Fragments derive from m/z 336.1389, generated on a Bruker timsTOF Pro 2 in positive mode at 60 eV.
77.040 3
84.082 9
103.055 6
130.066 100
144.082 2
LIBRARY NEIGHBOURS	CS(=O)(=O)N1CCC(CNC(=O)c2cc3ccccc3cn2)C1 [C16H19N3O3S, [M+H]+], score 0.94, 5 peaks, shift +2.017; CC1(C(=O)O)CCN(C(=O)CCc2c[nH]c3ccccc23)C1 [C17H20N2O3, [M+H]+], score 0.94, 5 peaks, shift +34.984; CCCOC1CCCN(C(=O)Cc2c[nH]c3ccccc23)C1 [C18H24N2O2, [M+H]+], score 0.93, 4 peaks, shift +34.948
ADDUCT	[M+H]+
NEUTRAL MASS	335.1304
FORMULA	C16H21N3O3S
FRAGMENTS	130.066 C9H8N+; 84.082 C5H10N+
SMILES	NS(=O)(=O)C1CCCN(C(=O)CCc2ccc3[nH]ccc3c2)C1
